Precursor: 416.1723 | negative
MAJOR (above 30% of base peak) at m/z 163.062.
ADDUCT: [M-H]-
CANDIDATE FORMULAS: C23H23N5O3 (-1.2 ppm), C18H23F4N5O2 (+1.9 ppm), C17H37Cl2N3S2 (-2.4 ppm), C20H32FNO3S2 (-2.8 ppm); 57 CHNOPSFCl formulas within 5 ppm
FORMULA: C23H23N5O3
SMILES: COc1ccc(C(NC(=O)NCc2nc(-c3ccco3)n[nH]2)c2ccc(C)cc2)cc1
INSTRUMENT: Orbitrap ID-X
COLLISION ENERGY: 30% (normalized)
